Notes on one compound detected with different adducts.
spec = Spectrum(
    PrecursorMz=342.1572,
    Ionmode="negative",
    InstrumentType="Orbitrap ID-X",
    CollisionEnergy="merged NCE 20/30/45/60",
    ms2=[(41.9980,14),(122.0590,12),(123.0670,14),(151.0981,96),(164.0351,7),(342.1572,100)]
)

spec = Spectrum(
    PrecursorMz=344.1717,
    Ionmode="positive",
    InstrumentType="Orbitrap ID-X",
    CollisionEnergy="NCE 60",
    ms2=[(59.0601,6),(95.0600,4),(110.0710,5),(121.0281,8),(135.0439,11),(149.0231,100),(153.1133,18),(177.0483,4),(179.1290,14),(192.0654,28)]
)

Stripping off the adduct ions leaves 343.1645 from 342.1572 as [M-H]-, 343.1644 from 344.1717 as [M+H]+.
Question: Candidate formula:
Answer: C17H21N5O3
Question: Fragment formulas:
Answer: from the [M-H]- precursor, 164.0351 C8H6NO3-; 151.0981 C7H11N4-; 123.0670 C5H7N4-; 122.0590 C5H6N4-; 41.9980 CNO-
Question: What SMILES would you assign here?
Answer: CCNc1cc(NCCNC(=O)c2ccc3c(c2)OCO3)nc(C)n1
